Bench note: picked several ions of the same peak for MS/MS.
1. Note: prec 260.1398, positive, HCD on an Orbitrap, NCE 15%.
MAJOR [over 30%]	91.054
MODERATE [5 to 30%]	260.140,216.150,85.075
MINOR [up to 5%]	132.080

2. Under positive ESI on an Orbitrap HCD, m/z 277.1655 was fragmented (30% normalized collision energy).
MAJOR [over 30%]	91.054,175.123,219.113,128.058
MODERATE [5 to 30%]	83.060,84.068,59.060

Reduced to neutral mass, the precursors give 259.1325 from 260.1398 as [M+H]+; 259.1317 from 277.1655 as [M+NH4]+.
Question: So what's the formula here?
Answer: C14H17N3O2
Question: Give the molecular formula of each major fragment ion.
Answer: from the [M+H]+ precursor, 216.150 C13H18N3+, 132.080 C9H10N+
Question: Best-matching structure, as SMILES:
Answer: N#CCC1CNCCN1C(=O)OCc1ccccc1
